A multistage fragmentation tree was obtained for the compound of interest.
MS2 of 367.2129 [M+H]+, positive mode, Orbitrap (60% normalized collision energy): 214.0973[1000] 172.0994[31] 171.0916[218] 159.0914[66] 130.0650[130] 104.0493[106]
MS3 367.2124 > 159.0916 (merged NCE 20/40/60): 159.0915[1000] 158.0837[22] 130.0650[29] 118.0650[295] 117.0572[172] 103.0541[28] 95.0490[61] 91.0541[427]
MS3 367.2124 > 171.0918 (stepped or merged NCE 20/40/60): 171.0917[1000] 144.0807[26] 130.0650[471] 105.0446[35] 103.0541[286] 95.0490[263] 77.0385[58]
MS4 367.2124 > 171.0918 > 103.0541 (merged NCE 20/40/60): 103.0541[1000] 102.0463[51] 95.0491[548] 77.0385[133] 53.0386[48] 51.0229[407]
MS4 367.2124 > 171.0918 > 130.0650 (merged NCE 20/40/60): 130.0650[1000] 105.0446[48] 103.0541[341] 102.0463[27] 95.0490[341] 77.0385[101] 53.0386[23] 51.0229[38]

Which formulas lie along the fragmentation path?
C21H27N4O2+ -(C11H16N2O2)-> C10H11N2+
C21H27N4O2+ -(C10H16N2O2)-> C11H11N2+ -(C3H4N2)-> C8H7+
C21H27N4O2+ -(C10H16N2O2)-> C11H11N2+ -(C2H3N)-> C9H8N+
Question: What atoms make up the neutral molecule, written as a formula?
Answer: C21H26N4O2
Question: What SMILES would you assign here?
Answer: COC1C2CC3CN(C(=O)NCc4cnc(C)n4-c4ccccc4)C1C3C2
